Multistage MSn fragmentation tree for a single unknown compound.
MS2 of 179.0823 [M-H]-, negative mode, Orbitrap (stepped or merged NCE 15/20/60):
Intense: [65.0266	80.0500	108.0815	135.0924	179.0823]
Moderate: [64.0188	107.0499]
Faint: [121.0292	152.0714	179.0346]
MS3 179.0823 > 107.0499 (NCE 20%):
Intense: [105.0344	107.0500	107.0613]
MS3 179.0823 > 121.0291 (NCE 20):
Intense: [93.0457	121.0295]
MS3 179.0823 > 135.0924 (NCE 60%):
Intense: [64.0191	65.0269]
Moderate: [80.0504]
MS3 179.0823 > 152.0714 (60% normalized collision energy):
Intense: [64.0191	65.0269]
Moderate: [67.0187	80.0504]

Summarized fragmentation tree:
C9H11N2O2- -(C2H6N2)-> C7H5O2-
C9H11N2O2- -(CO2)-> C8H11N2-
C9H11N2O2- -(CHN)-> C8H10NO2-
Formula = C9H12N2O2
Name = 4-cyclobutyl-1-methyl-1H-pyrazole-5-carboxylic acid
Smiles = Cn1ncc(C2CCC2)c1C(=O)O
